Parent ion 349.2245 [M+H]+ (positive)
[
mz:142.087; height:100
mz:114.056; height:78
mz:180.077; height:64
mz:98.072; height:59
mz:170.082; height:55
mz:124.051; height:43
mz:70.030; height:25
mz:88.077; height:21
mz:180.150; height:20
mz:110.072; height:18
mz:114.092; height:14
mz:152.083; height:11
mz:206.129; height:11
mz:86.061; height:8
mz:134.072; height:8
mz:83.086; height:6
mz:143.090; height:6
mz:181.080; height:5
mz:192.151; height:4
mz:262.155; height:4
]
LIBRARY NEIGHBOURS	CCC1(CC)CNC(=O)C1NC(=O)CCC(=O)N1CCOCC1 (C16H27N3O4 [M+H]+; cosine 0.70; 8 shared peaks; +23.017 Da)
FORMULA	C18H28N4O3
SMILES	C1CCCCC1c1cc(NC(=O)CCC(=O)N2CCOCC2)n(C)n1
NAME	N-(3-cyclohexyl-1-methyl-1H-pyrazol-5-yl)-4-(morpholin-4-yl)-4-oxobutanamide
INSTRUMENT	Bruker timsTOF Pro 2
COLLISION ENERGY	60 eV
CCS	195.3
